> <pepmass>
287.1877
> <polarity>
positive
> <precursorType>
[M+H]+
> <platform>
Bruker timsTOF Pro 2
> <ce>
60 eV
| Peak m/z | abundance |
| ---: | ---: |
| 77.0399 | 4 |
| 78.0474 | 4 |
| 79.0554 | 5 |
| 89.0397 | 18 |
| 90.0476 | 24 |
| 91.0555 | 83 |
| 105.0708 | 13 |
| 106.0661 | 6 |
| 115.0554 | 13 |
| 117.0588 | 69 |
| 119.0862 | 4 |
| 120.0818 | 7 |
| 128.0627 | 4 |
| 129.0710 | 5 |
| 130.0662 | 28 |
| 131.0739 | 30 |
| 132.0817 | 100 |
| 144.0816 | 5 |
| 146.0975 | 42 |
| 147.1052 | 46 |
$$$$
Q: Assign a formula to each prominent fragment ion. 147.1052 C10H13N+, 146.0975 C10H12N+, 132.0817 C9H10N+, 131.0739 C9H9N+, 130.0662 C9H8N+, 91.0555 C7H7+, 90.0476 C7H6+, 89.0397 C7H5+. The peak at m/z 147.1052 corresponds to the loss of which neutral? C6H10N3O. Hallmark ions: 91.0555 = benzyl/tropylium. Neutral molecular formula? C16H22N4O. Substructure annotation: amide, aniline nitrogen, benzene ring, pyrazole. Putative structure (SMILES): c1c(Cn2nc(C)cc2C)cccc1NC(CC)C(N)=O.
